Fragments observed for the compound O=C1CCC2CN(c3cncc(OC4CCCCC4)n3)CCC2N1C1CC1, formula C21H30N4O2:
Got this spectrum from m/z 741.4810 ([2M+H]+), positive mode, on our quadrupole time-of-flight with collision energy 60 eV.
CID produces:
peak_list:
- {mz: 150.067, intensity: 100}
- {mz: 152.108, intensity: 73}
- {mz: 232.109, intensity: 5}
- {mz: 232.145, intensity: 16}
- {mz: 271.155, intensity: 4}
- {mz: 289.167, intensity: 53}
Collision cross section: 277.2
